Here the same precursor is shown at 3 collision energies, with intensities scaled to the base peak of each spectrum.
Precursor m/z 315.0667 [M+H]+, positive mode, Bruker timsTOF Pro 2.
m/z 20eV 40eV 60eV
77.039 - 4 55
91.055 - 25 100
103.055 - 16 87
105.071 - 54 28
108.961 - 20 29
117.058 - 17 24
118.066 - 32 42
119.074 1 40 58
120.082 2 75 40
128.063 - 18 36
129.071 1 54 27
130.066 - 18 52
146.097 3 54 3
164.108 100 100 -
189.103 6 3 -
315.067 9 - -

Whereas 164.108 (C10H14NO+) is the most intense fragment under gentle conditions, 91.055 (C7H7+) prevails under harsh ones.
Peak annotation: 164.108 C10H14NO+, 146.097 C10H12N+, 130.066 C9H8N+, 129.071 C10H9+, 128.063 C10H8+, 120.082 C8H10N+, 119.074 C8H9N+, 118.066 C8H8N+. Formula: C14H16Cl2N2O2. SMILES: O=C(NCC=C(Cl)Cl)N1CCOC(c2ccccc2)C1.
